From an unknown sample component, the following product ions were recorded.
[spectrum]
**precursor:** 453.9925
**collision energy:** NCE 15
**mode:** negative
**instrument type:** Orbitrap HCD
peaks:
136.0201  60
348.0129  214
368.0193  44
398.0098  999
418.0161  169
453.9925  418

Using [M+Cl]-, the arithmetic 453.9925 - 34.9694 gives 419.0231 Da for M.
Elemental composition C17H10F5NO4S (-4.7 ppm, RDBE 11), picked from 127 formulas within 5 ppm.
Product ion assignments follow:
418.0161 C17H9F5NO4S-, loss of hydrogen chloride (ClH)
398.0098 C17H8F4NO4S-, loss of ClFH2
368.0193 C16H9F3NO4S-, loss of CHClF2
136.0201 C7H3FNO-, loss of C10H7ClF4O3S
Annotation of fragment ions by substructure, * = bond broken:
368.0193 *S(=O)(=O)c1ccc(Oc2cc(F)cc(C#N)c2)c2c1C(O)C(F)(F)C2
136.0201 *Oc1cc(F)cc(C#N)c1
Hit: (Rac)-PT2399, C17H10F5NO4S, N#Cc1cc(F)cc(Oc2ccc(S(=O)(=O)C(F)F)c3c2CC(F)(F)C3O)c1
